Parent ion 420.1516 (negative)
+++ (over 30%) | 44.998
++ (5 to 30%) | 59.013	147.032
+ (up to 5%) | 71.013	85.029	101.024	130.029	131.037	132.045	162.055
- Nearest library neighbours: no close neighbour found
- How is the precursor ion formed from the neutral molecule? [M+HCOO]-
- Proposed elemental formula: C16H25NO9
- Formula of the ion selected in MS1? C17H26NO11-
- Characteristic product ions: 59.013 = acetate or sugar cross-ring ion
- Classify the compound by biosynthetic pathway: Amino acids and Peptides > Amino acid glycosides > Cyanogenic glycosides
- Moieties: alcohol, methoxy, nitrile, glycoside
- Give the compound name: Simmondsin
- Please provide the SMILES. COC1CC(OC2OC(CO)C(O)C(O)C2O)C(=CC#N)C(O)C1OC
- Which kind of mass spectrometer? Orbitrap ID-X
- Collision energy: NCE 60%
